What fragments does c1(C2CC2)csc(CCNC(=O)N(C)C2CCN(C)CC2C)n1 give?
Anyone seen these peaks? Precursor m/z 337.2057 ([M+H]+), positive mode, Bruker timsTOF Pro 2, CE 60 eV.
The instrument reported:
strong (>30%): 69.0698 84.0807 112.1121 124.0218 139.0452 152.0537
medium (5-30%): 82.0650 83.0730 97.0109 99.0264 110.0961 195.0590
